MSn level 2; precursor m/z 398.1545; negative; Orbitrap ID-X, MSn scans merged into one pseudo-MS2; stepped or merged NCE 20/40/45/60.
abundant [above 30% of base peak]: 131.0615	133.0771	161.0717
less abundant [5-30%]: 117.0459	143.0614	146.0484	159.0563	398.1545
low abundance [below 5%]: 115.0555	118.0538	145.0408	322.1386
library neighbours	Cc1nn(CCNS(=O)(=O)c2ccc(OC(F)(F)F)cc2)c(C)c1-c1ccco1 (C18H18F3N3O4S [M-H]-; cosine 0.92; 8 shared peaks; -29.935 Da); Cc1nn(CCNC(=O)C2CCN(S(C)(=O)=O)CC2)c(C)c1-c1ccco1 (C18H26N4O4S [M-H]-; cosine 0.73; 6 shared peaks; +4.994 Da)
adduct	[M-H]-
candidate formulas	C21H25N3O3S (+0.3 ppm), C20H30ClNO3S (-4.3 ppm), C17H24F2N5O2P (-4.5 ppm); 56 CHNOPSFCl formulas within 5 ppm
formula	C21H25N3O3S
precursor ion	C21H24N3O3S-
fragments	161.0717 C9H9N2O-; 159.0563 C9H7N2O-; 133.0771 C8H9N2-; 131.0615 C8H7N2-; 117.0459 C7H5N2-
smiles	c1(C)c(-c2ccco2)c(C)nn1CCNS(=O)(=O)c1ccc2c(c1)CCCC2
